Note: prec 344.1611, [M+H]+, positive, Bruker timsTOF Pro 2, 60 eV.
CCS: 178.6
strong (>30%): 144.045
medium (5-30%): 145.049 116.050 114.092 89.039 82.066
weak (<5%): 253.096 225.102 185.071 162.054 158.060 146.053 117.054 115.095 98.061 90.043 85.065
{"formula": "C18H21N3O4", "groups": "amide; methoxy; benzene ring; pyridine; pyrrolidine", "name": "2-(methoxymethyl)-N-methyl-1-(4-oxo-1,4-dihydroquinoline-2-carbonyl)pyrrolidine-2-carboxamide", "smiles": "C1CCN(C(=O)c2cc(=O)c3ccccc3[nH]2)C1(COC)C(=O)NC"}
